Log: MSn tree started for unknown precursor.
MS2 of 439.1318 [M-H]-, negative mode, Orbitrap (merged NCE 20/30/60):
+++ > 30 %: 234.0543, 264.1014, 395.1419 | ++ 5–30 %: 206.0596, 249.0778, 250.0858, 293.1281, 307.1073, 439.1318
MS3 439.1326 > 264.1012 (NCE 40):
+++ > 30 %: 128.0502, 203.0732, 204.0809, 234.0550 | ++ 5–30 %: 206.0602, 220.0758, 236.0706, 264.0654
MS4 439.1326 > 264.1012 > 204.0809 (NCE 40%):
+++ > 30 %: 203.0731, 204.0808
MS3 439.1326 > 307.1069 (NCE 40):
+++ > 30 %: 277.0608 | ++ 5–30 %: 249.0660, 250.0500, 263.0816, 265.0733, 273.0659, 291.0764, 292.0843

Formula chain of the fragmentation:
C23H23N2O5S- -(C6H9NO3S)-> C17H14NO2- -(C2H4O2)-> C15H10N-
C23H23N2O5S- -(C5H8O2S)-> C18H15N2O3-
Formula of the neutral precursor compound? C23H24N2O5S. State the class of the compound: Quinolines and derivatives / Phenylquinolines. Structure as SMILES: COc1ccc(-c2cc(C(=O)NC(CCSC)C(=O)O)c3ccccc3n2)cc1OC.
